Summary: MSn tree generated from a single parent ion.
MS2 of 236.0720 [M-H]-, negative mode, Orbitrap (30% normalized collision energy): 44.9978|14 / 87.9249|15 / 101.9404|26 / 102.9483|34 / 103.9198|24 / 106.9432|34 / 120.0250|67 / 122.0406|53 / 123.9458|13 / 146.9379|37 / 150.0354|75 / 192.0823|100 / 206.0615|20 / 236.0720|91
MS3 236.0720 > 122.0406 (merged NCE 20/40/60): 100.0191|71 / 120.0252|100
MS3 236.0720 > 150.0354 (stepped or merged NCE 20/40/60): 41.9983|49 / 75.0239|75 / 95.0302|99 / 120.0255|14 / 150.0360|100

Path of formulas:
C12H11FNO3- -(C5H6O3)-> C7H5FN-
Best-fit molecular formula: C12H12FNO3
Annotated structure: O=C(O)C1CC(=O)N(Cc2cccc(F)c2)C1
